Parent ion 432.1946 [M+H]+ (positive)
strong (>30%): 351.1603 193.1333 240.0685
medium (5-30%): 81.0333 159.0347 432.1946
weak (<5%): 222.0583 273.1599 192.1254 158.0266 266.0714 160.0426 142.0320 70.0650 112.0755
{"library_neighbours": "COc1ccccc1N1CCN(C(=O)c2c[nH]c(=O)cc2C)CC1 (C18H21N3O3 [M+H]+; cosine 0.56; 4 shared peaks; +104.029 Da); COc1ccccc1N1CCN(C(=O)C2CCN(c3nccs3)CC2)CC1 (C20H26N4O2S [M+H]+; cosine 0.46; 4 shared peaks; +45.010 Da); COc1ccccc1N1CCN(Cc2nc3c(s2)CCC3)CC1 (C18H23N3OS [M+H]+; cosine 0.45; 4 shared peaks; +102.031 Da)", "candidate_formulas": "C20H31FNO6P (0.0 ppm), C22H29N3O4S (-1.3 ppm), C14H28ClF6N5O (-3.1 ppm), C22H27ClFN5O (-3.5 ppm); 68 CHNOPSFCl formulas within 5 ppm", "formula": "C22H29N3O4S", "precursor_ion": "C22H30N3O4S+", "class": "Organic oxygen compounds > Organooxygen compounds > Ethers", "groups": "amide; tertiary amine; pyridine; piperidine; furan", "name": "lafutidine", "smiles": "O=C(C[S+]([O-])Cc1ccco1)NCC=CCOc1cc(CN2CCCCC2)ccn1", "instrument": "Orbitrap ID-X", "collision_energy": "NCE 20"}
